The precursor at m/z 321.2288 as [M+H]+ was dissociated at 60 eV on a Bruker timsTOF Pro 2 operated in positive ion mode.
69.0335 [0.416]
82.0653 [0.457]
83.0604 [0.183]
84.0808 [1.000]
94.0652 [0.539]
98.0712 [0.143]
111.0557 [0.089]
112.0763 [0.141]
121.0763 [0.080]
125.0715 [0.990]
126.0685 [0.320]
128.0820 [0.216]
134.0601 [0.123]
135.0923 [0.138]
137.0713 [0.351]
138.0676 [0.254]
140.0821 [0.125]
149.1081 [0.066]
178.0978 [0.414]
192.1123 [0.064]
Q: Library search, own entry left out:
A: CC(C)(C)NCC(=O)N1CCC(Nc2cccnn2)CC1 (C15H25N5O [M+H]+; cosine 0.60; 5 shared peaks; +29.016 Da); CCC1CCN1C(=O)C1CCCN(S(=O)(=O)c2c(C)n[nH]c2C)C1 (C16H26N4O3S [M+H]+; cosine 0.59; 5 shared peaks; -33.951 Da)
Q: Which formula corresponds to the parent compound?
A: C17H28N4O2
Q: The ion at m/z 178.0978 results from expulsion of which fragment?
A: C8H17NO
Q: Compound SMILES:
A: Cc1c(NC(=O)C2CCN(C)C2)c(=O)n(C2CCCCC2)n1C
